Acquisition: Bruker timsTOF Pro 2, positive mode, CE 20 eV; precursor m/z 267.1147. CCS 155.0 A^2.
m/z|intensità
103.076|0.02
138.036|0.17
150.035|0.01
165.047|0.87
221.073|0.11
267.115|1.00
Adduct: [M+H]+
Formula: C13H15FN2O3
Groups: alcohol, benzene ring, pyrimidine, aryl fluoride
Smiles: CCOCC(O)Cn1cnc2cccc(F)c2c1=O
